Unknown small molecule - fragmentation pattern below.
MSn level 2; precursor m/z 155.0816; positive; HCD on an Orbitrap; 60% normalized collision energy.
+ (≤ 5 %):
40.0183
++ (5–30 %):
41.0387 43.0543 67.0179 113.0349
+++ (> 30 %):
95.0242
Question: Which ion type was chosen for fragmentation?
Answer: [M+H]+
Question: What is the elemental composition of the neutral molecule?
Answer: C7H10N2O2
Question: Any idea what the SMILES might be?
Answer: CC(C)n1ccc(C(=O)O)n1
